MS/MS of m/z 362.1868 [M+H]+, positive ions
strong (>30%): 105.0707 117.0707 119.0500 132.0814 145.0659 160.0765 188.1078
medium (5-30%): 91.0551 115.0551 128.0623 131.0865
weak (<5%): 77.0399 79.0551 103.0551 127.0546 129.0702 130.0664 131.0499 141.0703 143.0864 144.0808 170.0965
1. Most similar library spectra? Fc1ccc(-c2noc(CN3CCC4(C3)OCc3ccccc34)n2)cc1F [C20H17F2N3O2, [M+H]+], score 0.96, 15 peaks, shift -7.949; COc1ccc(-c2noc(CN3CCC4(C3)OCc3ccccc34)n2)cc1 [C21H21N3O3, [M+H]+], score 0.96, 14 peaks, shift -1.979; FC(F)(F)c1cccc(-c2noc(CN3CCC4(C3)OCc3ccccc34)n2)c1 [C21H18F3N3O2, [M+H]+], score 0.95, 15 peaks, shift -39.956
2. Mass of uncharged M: 361.1790
3. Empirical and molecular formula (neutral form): C22H23N3O2
4. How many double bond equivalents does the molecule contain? 13
5. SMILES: CCc1ccc(-c2noc(CN3CCC4(C3)OCc3ccccc34)n2)cc1
6. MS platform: Bruker timsTOF Pro 2
7. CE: 60 eV
8. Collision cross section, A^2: 197.9
